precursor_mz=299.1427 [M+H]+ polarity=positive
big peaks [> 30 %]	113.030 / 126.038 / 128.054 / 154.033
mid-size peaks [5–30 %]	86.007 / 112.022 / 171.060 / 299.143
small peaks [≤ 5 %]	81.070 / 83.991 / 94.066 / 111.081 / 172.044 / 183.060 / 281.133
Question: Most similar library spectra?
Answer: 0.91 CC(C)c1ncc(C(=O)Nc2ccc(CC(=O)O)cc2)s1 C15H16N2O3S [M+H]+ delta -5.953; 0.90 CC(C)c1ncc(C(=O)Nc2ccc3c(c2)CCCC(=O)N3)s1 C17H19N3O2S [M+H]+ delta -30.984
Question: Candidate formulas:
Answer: C14H22N2O3S (+1.0 ppm), C9H23ClN6OS (+3.9 ppm), C8H23N6O2PS (+4.5 ppm), C13H27ClO3S (-5.1 ppm); 32 CHNOPSFCl formulas within 10 ppm
Question: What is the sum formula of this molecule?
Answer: C14H22N2O3S
Question: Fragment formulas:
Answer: 183.060 C8H11N2OS+, 171.060 C7H11N2OS+, 154.033 C7H8NOS+, 128.054 C6H10NS+, 126.038 C6H8NS+, 113.030 C5H7NS+, 112.022 C5H6NS+, 86.007 C3H4NS+
Question: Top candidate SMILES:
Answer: CC(C)c1ncc(C(=O)NCC2(CO)CCOCC2)s1
Question: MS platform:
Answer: Bruker timsTOF Pro 2
Question: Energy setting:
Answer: 40 eV
Question: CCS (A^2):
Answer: 176.0
